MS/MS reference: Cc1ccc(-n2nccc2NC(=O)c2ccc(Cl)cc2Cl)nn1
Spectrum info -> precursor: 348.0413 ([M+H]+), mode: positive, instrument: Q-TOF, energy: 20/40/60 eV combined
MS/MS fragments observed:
	108.984   102 = C6H2Cl+
	144.961   306 = C6H3Cl2+
	172.956   999 = C7H3Cl2O+
	237.994   98 = C10H6Cl2N3+
	348.042   85 = C15H12Cl2N5O+
